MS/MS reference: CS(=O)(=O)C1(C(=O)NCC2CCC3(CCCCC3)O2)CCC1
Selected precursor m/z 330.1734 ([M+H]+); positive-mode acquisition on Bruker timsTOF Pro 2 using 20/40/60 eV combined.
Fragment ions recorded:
large (30-100%): 93.070 [C7H9+], 135.117 [C10H15+], 312.163 [C16H26NO3S+], 330.174 [C16H28NO4S+] | medium (5-30%): 71.050 [C4H7O+], 79.055 [C6H7+], 107.086 [C8H11+], 178.054 [C6H12NO3S+]
Ion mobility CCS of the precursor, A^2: 176.8
